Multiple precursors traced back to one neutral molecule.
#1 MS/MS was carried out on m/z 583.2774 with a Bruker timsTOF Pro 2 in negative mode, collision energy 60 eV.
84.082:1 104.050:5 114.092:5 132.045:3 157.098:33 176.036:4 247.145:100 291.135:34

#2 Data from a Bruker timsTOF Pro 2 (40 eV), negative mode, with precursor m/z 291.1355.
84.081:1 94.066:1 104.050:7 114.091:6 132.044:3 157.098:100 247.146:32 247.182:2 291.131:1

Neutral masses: 292.1423 from 583.2774 as [2M-H]-; 292.1428 from 291.1355 as [M-H]-.
formula	C15H20N2O4
fragments	from the [2M-H]- precursor, 291.135 C15H19N2O4-; 247.145 C14H19N2O2-; 157.098 C7H13N2O2-; 114.092 C6H12NO-; 104.050 C7H6N-
smiles	CC1OCCN(C(=O)NCc2ccc(C(=O)O)cc2)C1C
